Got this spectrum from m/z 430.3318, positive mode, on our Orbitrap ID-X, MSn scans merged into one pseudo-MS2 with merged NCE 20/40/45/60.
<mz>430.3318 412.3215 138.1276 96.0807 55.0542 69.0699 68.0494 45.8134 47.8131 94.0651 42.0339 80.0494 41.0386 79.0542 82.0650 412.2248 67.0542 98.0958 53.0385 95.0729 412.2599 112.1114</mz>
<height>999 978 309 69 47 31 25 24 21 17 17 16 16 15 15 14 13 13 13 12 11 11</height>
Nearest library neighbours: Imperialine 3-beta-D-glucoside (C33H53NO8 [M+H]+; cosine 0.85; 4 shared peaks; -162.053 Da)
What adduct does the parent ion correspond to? [M+H]+
Theoretical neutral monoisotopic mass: 429.3243
Formulas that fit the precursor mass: C27H43NO3 (+0.5 ppm), C20H43N7OS (-1.1 ppm), C24H44FNO4 (-2.1 ppm), C20H40FN7O2 (+4.1 ppm); 9 CHNOPSFCl formulas within 5 ppm
Suggest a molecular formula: C27H43NO3
Assign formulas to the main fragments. 412.3215 C27H42NO2+; 138.1276 C9H16N+; 96.0807 C6H10N+; 69.0699 C5H9+; 55.0542 C4H7+
Tentative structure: CC1CCC2N(C1)CC1C3CC4C(CC(=O)C5CC(O)CCC54C)C3CCC1C2(C)O
Name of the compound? Yubeinine
